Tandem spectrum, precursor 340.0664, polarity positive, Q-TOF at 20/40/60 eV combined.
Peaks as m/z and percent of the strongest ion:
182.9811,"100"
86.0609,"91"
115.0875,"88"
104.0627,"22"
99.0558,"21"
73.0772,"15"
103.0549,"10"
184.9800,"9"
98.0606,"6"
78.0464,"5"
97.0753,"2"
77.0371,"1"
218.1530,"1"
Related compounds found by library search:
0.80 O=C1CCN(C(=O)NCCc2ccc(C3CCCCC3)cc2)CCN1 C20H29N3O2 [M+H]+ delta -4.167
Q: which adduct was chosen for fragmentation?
[M+H]+
Monoisotopic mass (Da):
339.0582
Molecular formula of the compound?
C14H18BrN3O2
Major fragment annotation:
182.9811 C8H8Br+; 115.0875 C5H11N2O+; 104.0627 C8H8+; 99.0558 C4H7N2O+; 86.0609 C4H8NO+
Detected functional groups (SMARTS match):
lactam; urea; benzene ring; aryl bromide
Elucidated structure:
C1CC(=O)NCCN1C(=O)NCc1cc(C)ccc1Br
